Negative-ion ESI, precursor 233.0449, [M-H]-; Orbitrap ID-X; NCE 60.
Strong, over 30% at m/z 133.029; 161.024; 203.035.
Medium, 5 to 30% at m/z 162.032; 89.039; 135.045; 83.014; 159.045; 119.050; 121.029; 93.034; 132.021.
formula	C12H10O5
name	Armillarisin A
smiles	CC(=O)c1cc2c(CO)cc(O)cc2oc1=O
